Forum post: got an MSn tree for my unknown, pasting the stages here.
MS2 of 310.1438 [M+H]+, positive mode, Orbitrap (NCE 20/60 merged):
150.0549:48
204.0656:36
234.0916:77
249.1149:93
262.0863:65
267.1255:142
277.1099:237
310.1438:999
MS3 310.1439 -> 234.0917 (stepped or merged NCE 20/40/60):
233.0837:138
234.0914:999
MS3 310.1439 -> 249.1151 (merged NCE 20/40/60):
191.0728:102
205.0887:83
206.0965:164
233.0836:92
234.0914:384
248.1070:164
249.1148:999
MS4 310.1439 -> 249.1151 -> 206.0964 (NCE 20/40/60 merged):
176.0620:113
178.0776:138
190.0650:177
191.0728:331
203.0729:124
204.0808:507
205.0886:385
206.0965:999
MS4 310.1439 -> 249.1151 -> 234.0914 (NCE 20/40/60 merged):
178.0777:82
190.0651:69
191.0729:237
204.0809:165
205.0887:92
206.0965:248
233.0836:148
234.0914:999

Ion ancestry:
C19H20NO3+ -(C3H8O2)-> C16H12NO+
C19H20NO3+ -(C2H5O2)-> C17H15NO+ -(C2H3O)-> C15H12N+
C19H20NO3+ -(C2H5O2)-> C17H15NO+ -(CH3)-> C16H12NO+
1. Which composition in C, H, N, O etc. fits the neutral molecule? C19H19NO3
2. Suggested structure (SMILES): COc1ccc2c(=O)c(-c3c(C)cc(C)cc3C)c(O)[nH]c2c1
